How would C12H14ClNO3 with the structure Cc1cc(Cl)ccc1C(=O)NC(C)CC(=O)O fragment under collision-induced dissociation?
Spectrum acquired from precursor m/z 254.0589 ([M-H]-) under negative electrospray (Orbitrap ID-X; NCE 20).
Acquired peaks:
41.9980 <7> CNO-
168.0214 <100> C8H7ClNO-
225.0191 <22> C10H8ClNO3-
226.0267 <7> C10H9ClNO3-
254.0581 <88> C12H13ClNO3-
